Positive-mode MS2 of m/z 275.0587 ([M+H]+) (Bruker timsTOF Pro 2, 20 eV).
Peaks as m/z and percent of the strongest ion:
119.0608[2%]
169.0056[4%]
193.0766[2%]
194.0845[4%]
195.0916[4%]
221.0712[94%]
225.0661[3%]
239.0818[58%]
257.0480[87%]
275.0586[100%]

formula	C14H11ClN2O2
fragments	257.0480 C14H10ClN2O+, 239.0818 C14H11N2O2+, 221.0712 C14H9N2O+, 195.0916 C13H11N2+, 194.0845 C13H10N2+
smiles	CC(=Cc1cccc(C(=O)O)c1Cl)c1cnccn1
